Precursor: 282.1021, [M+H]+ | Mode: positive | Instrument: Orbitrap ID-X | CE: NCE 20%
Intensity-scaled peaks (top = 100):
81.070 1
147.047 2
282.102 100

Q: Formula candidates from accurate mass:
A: C9H9F2N9 (-0.3 ppm), C11H15N5O2S (+0.6 ppm), C11H12F5N3 (-1.1 ppm); 10 CHNOPSFCl formulas within 5 ppm
Q: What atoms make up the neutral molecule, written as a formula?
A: C11H15N5O2S
Q: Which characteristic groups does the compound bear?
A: sulfone; pyrazole; pyrimidine
Q: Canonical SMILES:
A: O=S1(=O)CCC(CNc2ncnc3[nH]ncc23)CC1
